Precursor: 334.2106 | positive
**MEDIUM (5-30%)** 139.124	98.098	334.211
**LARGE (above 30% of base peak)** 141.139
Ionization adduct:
[M+H]+
Write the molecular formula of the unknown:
C16H26F3N3O
Inferred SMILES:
C12CCCCN1CCN(C(=O)NC(C1CCCC1)C(F)(F)F)C2
Instrument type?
Bruker timsTOF Pro 2
Collision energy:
20/40/60 eV combined
Collision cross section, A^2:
177.1
